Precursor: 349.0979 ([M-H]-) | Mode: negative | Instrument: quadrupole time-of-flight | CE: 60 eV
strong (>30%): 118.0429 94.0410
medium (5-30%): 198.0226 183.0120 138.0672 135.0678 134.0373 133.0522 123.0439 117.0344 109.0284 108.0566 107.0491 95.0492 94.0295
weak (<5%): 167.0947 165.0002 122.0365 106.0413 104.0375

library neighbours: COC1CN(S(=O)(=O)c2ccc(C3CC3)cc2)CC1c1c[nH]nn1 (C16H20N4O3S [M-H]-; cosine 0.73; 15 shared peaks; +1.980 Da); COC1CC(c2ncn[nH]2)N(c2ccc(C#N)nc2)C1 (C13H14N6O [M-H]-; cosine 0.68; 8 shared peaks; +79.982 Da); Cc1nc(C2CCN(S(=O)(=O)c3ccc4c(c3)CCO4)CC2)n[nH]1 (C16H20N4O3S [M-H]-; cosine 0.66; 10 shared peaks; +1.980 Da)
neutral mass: 350.1049
candidate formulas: C15H18N4O4S (+0.9 ppm), C9H20F2N4O6S (-5.7 ppm), C22H19ClO2 (-6.2 ppm), C8H18F3N6O4P (-7.8 ppm), C11H19F4N2O4P (+9.5 ppm); 101 CHNOPSFCl formulas within 10 ppm
formula: C15H18N4O4S
smiles: COC1CN(S(=O)(=O)c2ccc3c(c2)CCO3)CC1c1c[nH]nn1
